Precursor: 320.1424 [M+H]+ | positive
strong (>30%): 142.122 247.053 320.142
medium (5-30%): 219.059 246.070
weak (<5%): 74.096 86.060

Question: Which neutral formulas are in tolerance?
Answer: C13H25ClF3NS (+0.9 ppm), C16H21N3O2S (-1.0 ppm), C11H24F2NO5P (-2.8 ppm), C9H21N9S2 (-3.2 ppm); 22 CHNOPSFCl formulas within 5 ppm
Question: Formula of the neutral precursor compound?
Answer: C16H21N3O2S
Question: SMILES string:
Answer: CCC(C)NC(=O)CCCn1nc(-c2cccs2)ccc1=O
Question: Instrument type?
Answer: Orbitrap ID-X
Question: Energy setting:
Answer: NCE 20%
